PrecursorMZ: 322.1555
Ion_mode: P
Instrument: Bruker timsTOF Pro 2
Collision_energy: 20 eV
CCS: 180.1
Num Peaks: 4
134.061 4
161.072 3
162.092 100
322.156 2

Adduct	[M+H]+
Formula	C19H19N3O2
Fragments	162.092 C10H12NO+; 161.072 C9H9N2O+; 134.061 C8H8NO+
Rdbe	12
Groups	amide, benzene ring, pyridine, indole
Smiles	c1c(C(=O)NC2CCCOC2c2ccncc2)ccc2[nH]ccc12
